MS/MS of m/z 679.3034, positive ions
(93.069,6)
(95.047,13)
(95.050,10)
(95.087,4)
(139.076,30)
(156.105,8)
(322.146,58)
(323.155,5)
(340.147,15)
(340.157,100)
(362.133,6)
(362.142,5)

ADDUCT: [2M+H]+
FORMULA: C17H22FNO5
SMILES: COc1ccc(CC(=O)NCC(C(=O)O)C2CCOCC2)cc1F
NAME: 3-[2-(3-fluoro-4-methoxyphenyl)acetamido]-2-(oxan-4-yl)propanoic acid
INSTRUMENT: Bruker timsTOF Pro 2
COLLISION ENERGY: stepped 20/40/60 eV
CCS: 251.4
